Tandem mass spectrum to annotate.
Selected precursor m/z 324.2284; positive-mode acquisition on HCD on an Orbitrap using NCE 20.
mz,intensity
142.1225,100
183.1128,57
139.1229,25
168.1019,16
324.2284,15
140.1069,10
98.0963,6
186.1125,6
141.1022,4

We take [M+H]+, so the intact neutral weighs 324.2284 - 1.0073 = 323.2211 Da.
Within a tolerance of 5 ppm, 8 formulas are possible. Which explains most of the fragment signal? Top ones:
C17H29N3O3 +0.7 ppm, 100%
C10H29N9OS -1.4 ppm, 65%
C14H30FN3O4 -2.8 ppm, 47%
C11H30N7O2P +3.9 ppm, 65%
Going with C17H29N3O3 here - most fragments fit it, +0.7 ppm off, RDBE 5.
The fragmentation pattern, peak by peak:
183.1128 C9H15N2O2+, loss of C8H15NO
168.1019 C9H14NO2+, loss of C8H16N2O
142.1225 C8H16NO+, loss of C9H14N2O2
140.1069 C8H14NO+, loss of C9H16N2O2
139.1229 C8H15N2+, loss of C9H15NO3
The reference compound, CC(=O)N1CCC(NC(=O)N2CCC(C3CCOC3)C2)C(C)C1, has the formula C17H29N3O3.
WARNING: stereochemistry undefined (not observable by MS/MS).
